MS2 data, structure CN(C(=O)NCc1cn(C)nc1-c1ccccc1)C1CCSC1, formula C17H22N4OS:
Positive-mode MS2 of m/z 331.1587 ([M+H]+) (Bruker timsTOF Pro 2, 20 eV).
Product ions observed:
mz,intensity,formula
159.093,100,C10H11N2+
214.100,45,
171.093,40,C11H11N2+
144.050,12,C6H10NOS+
118.068,7,C5H12NS+
118.065,6,
331.162,4,C17H23N4OS+
87.023,3,
87.026,2,C4H7S+
144.043,2,
144.055,2,
100.111,2,
176.111,2,
202.067,2,
CCS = 183.7
